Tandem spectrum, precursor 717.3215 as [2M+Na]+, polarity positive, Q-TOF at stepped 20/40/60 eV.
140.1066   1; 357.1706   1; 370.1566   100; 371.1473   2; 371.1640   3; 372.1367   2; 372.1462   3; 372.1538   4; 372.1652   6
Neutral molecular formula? C18H25N3O2S
rdbe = 8
SMILES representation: c1ccc2c(c1)N(C(=O)CNC1(C(=O)NCC)CCCC1)CCS2
